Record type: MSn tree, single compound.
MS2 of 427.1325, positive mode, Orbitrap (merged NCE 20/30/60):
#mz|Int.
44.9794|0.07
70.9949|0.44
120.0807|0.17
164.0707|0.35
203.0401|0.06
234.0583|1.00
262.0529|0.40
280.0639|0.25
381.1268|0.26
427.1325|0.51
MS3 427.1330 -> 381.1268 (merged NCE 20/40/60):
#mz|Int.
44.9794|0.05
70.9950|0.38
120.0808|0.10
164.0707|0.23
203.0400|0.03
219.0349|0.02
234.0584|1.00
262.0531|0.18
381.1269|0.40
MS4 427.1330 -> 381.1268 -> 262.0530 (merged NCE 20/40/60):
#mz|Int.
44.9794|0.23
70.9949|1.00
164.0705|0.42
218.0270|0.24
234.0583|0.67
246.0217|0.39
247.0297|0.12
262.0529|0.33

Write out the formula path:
C22H23N2O5S+ -(CH2O2)-> C21H21N2O3S+ -(C8H9N)-> C13H12NO3S+
ADDUCT	[M+H]+
FORMULA	C22H22N2O5S
SMILES	COc1ccc(-c2nc(CC(=O)NC(Cc3ccccc3)C(=O)O)cs2)cc1OC
